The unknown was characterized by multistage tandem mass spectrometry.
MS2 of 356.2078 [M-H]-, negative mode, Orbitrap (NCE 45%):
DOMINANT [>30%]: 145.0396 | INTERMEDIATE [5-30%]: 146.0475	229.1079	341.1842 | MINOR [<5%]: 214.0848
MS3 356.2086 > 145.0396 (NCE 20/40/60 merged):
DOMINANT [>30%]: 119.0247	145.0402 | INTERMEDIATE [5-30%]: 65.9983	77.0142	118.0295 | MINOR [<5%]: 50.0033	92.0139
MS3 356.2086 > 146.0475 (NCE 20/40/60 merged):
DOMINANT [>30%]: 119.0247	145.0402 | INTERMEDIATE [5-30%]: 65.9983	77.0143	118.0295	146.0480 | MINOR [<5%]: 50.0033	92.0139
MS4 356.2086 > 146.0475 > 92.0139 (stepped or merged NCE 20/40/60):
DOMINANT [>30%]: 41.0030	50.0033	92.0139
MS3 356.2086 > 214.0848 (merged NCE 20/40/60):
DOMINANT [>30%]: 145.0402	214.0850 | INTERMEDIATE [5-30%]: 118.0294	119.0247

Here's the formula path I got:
C19H26N5O2- -(C8H16NO)-> C11H10N4O-
1. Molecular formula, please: C19H27N5O2
2. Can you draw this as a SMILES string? C1CCCN1C(=O)CN1CCN(Cc2nc3ccc(OC)cc3[nH]2)CC1
